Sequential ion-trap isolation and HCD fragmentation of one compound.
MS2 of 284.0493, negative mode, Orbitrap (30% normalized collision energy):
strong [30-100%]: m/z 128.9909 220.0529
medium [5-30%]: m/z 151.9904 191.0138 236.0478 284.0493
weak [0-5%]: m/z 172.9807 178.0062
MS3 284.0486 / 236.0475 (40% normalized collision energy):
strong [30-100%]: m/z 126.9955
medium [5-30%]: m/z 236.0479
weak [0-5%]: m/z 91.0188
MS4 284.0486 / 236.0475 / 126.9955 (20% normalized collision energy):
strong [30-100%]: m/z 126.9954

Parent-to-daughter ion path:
C13H12ClFNO3-, minus CHFO gives C12H11ClNO2-
1. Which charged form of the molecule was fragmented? [M-H]-
2. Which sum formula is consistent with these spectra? C13H13ClFNO3
3. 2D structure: O=C(NC1(C(=O)O)CCCC1)c1cc(Cl)ccc1F
